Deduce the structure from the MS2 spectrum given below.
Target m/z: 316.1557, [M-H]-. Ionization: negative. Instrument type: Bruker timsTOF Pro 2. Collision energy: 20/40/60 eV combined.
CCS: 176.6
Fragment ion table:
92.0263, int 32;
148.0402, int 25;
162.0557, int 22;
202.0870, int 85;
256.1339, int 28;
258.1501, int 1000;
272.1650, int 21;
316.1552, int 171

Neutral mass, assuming [M-H]-: 316.1557 + 1.0073 = 317.1630 Da.
10 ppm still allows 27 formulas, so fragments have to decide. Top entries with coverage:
C10H25ClFN5O3 -0.1 ppm, 96%
C18H23NO4 +0.8 ppm, 100%
C8H21F2N7O4 +2.1 ppm, 98%
Formula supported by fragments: C18H23NO4, +0.8 ppm, RDBE 8.
My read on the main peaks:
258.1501 C16H20NO2-, loss of C2H2O2
202.0870 C12H12NO2-, loss of C6H10O2
92.0263 C6H4O-, loss of C12H18NO3
For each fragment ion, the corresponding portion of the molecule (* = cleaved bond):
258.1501 *Oc1cccc(C(=O)N2CCCC(CC=CC)C2)c1
202.0870 *Oc1cccc(C(=O)N2CCCC(*)C2)c1
92.0263 *Oc1cccc(*)c1
Conclusion: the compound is CC=CCC1CCCN(C(=O)c2cccc(OCC(=O)O)c2)C1, formula C18H23NO4.
